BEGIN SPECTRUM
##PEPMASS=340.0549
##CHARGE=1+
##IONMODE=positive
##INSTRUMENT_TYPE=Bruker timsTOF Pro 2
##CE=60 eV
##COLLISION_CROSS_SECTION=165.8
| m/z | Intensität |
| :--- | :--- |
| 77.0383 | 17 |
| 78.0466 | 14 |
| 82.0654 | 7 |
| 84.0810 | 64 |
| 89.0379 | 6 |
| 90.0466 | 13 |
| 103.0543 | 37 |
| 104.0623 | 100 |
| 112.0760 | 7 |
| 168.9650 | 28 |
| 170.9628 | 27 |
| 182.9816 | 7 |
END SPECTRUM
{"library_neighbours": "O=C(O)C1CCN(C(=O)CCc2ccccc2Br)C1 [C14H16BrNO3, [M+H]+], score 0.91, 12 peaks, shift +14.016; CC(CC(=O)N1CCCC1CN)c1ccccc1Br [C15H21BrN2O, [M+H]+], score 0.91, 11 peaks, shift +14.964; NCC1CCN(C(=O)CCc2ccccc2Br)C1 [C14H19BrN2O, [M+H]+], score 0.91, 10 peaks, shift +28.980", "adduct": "[M+H]+", "neutral_mass": "339.0470", "formula": "C15H18BrNO3", "precursor_ion": "C15H19BrNO3+", "rdbe": "7", "smiles": "CC1(C(=O)O)CCN(C(=O)CCc2ccccc2Br)C1", "name": "1-[3-(2-bromophenyl)propanoyl]-3-methylpyrrolidine-3-carboxylic acid"}
